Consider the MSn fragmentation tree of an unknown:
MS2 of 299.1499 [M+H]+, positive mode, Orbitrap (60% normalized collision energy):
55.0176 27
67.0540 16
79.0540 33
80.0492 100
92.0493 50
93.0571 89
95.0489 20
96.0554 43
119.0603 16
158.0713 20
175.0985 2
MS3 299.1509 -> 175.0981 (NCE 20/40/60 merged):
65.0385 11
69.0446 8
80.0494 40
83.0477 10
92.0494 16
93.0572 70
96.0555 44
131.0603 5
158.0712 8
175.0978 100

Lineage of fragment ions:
C16H19N4O2+ -(C7H8O2)-> C9H11N4+
formula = C16H18N4O2
smiles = O=C(Nc1cnn(Cc2ccncc2)c1)C1CC12CCOC2
